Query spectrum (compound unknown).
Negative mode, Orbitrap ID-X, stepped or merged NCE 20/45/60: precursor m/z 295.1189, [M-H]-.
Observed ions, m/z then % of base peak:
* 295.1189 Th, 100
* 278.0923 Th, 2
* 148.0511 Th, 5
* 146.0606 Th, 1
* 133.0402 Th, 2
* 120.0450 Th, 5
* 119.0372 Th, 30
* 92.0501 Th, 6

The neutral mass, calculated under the [M-H]- assumption, is 295.1189 + 1.0073 = 296.1262 Da.
Within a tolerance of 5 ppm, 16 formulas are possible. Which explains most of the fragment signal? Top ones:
C11H16F4N4O +0.5 ppm, 84%
C9H13FN10O +1.3 ppm, 100%
C16H16N4O2 -3.9 ppm, 100%
C8H18ClFN8O -4.9 ppm, 75%
Equal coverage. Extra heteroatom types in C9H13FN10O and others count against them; C16H16N4O2 stands (-3.9 ppm, RDBE 11).
Interpreting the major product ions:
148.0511 C7H6N3O-, loss of C9H9NO
120.0450 C7H6NO-, loss of C9H9N3O
92.0501 C6H6N-, loss of C10H9N3O2
Each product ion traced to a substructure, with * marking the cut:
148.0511 *N=Nc1cc(C)c(O)cc1N
120.0450 *c1cc(C)c(O)cc1N
Output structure Cc1cc(N=Nc2ccc3c(c2)CCC(=O)N3)c(N)cc1O, formula C16H16N4O2.
Record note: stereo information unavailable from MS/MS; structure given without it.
